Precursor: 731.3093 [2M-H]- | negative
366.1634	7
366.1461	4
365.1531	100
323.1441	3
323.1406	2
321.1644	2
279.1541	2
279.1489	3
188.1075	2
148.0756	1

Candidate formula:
C21H22N2O4
What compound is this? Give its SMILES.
CC(=O)N1CCc2ccccc2C1CC(=O)NCc1cccc(C(=O)O)c1
MS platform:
Bruker timsTOF Pro 2
Which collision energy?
40 eV
CCS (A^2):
264.5
